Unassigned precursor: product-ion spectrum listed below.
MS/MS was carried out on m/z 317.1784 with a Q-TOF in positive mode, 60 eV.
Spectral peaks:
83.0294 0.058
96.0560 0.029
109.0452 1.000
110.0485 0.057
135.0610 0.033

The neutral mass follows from [M+H]+ as 317.1784 - 1.0073 = 316.1711 Da.
Q: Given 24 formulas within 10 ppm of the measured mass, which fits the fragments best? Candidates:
C14H22F2N4O2 +0.1 ppm, 100%
C15H26FN2O2P -1.5 ppm, 100%
C17H21FN4O +3.7 ppm, 100%
C14H25FN4OS -6.9 ppm, 100%
Equal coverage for C17H21FN4O and C14H22F2N4O2 in the MS/MS; the formula we report is C17H21FN4O (+3.7 ppm, RDBE 9).
Fragment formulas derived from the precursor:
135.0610 C9H8F+, loss of C8H14N4O
109.0452 C7H6F+, loss of C10H16N4O; fluorobenzyl
Verdict: CC(NC(=O)C1(c2ccc(F)cc2)CCCCC1)c1nc[nH]n1 (formula C17H21FN4O).
No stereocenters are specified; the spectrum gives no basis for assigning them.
